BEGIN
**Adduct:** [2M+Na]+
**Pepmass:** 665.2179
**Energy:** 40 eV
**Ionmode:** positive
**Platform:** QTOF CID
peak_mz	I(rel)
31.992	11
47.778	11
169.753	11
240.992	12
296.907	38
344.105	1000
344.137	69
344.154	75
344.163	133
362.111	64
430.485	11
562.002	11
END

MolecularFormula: C15H19N3O3S
Proposed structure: Cc1cc(C)cc(-c2noc(CC3CNCCS3(=O)=O)n2)c1
Molecule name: 2-{[3-(3,5-dimethylphenyl)-1,2,4-oxadiazol-5-yl]methyl}-1lambda6-thiomorpholine-1,1-dione
